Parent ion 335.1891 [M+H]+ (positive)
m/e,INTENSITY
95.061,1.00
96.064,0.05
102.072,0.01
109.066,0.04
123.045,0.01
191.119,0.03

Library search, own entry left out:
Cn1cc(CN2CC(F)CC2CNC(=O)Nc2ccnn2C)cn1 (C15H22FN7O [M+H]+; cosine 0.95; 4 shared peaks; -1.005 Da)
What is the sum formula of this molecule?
C17H23FN4O2
What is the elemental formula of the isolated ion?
C17H24FN4O2+
Elucidated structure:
Cc1cc(C)c(C(=O)NCC2CC(F)CN2Cc2cnn(C)c2)o1
Instrument:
Bruker timsTOF Pro 2
Which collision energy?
40 eV
CCS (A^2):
180.0
